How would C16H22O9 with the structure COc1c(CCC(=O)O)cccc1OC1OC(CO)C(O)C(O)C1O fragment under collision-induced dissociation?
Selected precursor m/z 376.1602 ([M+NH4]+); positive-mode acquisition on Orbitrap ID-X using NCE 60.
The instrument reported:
179.071 28, 151.076 771, 137.060 703, 136.052 36, 123.044 44, 119.049 160, 109.065 999, 107.049 28, 97.028 73, 95.049 186, 94.041 25, 91.054 162, 85.028 257, 81.070 75, 81.033 48, 69.033 97, 61.028 57, 57.033 44, 55.018 28, 53.038 27
